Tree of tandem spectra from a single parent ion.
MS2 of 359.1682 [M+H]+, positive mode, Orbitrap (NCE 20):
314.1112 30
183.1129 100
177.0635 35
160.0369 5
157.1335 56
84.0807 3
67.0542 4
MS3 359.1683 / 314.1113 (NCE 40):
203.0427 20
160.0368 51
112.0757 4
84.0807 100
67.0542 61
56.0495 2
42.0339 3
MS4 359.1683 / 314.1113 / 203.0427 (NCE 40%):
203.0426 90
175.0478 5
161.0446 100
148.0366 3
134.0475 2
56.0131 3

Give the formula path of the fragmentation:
C16H22F3N4O2+, minus C2H7N gives C14H15F3N3O2+, minus C6H9NO gives C8H6F3N2O+
- Molecular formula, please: C16H21F3N4O2
- Structure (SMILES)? CCNC(=O)C1(CNC(=O)NCc2cnccc2C(F)(F)F)CCC1
